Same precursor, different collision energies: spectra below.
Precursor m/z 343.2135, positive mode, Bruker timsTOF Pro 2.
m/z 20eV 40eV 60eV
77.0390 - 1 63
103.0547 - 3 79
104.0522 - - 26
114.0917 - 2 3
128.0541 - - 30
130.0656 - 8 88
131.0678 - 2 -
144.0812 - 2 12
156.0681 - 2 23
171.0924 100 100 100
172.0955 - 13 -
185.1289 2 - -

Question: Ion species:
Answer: [M+H]+
Question: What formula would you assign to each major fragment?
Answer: 171.0924 C11H11N2+; 156.0681 C10H8N2+; 77.0390 C6H5+
Question: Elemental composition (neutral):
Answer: C19H26N4O2
Question: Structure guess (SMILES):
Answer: CNC(=O)C1(COC)CCCN1Cc1cn(-c2ccccc2)nc1C
Question: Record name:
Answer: 2-(methoxymethyl)-N-methyl-1-[(3-methyl-1-phenyl-1H-pyrazol-4-yl)methyl]pyrrolidine-2-carboxamide
